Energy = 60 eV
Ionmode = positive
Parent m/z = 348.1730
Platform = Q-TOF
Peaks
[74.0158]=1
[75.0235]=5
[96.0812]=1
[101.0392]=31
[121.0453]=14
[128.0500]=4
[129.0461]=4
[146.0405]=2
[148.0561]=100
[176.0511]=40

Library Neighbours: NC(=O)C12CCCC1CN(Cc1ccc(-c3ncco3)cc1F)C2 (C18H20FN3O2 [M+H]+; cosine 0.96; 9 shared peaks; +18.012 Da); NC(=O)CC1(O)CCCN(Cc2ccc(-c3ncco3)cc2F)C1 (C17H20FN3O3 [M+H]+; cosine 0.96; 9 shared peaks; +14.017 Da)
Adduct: [M+H]+
Candidate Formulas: C18H22FN3O3 (+3.5 ppm), C15H27Cl2N5 (+4.0 ppm), C16H24F3N3S (+4.1 ppm), C18H22F5N (-4.4 ppm); 51 CHNOPSFCl formulas within 10 ppm
Formula: C18H22FN3O3
Fragments: 176.0511 C10H7FNO+; 148.0561 C9H7FN+; 128.0500 C9H6N+; 121.0453 C8H6F+
Rdbe: 9
Smiles: CNC(=O)CC1(O)CCCN(Cc2ccc(-c3ncco3)cc2F)C1
